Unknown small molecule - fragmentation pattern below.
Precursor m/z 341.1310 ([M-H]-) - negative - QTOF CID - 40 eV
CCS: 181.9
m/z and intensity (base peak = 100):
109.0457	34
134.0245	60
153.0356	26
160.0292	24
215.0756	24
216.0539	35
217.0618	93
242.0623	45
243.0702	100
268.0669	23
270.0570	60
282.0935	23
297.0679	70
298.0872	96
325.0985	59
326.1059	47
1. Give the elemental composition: C19H19FN2O3
2. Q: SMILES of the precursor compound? COc1ccc(NC(=O)c2cc(F)ccc2C)c(C(=O)NC2CC2)c1
